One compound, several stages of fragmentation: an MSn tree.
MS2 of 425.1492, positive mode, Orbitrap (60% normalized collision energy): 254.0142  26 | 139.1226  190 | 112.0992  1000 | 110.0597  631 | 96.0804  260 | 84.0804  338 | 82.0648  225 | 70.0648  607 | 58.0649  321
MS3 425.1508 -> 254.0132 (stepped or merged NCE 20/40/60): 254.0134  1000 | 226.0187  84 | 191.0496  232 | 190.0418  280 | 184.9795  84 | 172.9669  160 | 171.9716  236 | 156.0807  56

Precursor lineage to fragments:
C20H27Cl2N4O2+ -(C8H17N3O)-> C12H10Cl2NO+
{"adduct": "[M+H]+", "formula": "C20H26Cl2N4O2", "smiles": "Cc1nc(CN2CCCN(C(C)C(=O)Nc3cccc(Cl)c3Cl)CC2)oc1C"}
